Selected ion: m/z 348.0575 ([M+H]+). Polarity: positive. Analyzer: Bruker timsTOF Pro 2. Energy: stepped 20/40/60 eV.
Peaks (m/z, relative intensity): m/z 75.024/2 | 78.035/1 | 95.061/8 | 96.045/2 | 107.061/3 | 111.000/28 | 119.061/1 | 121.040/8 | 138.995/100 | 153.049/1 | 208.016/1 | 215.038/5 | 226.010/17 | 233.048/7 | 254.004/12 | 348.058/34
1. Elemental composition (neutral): C16H14ClN3O2S
2. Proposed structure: O=C(Nc1cccnc1)C1CSCN1C(=O)c1ccc(Cl)cc1
